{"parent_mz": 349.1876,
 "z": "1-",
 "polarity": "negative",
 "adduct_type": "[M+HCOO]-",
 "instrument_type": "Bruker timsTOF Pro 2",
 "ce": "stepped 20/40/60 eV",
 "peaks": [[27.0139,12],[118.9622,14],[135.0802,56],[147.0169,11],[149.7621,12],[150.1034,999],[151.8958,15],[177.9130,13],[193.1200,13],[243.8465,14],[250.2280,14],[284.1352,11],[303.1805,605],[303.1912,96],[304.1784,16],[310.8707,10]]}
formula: C16H24N4O2
smiles: CC1CC1C(=O)NCCC(=O)Nc1cnc(C(C)(C)C)nc1
